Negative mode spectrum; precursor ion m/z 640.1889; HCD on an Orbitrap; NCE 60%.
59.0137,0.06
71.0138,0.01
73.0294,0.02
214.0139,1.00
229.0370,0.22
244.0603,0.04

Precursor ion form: [M+HCOO]-. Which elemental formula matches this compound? C27H33NO14. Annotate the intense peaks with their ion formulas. 244.0603 C13H10NO4-, 59.0137 C2H3O2-. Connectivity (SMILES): c12ccoc1nc1c(OC)c(OC3OC(C)C(O)C(OC4OC(CO)C(O)C(O)C4O)C3OC(C)=O)ccc1c2OC. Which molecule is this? Haplosidine.
